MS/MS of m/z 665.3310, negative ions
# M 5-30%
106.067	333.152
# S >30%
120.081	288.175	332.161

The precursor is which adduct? [2M-H]-. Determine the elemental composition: C17H23N3O4. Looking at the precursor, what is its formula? C34H45N6O8-. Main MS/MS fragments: 332.161 C17H22N3O4-; 120.081 C8H10N-; 106.067 C7H8N-. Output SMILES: CC(C)(C(=O)NC1CCCCN(CC(=O)O)C1=O)c1cccnc1. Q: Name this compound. 2-{3-[2-methyl-2-(pyridin-3-yl)propanamido]-2-oxoazepan-1-yl}acetic acid. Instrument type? Bruker timsTOF Pro 2. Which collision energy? 60 eV. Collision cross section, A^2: 255.8.
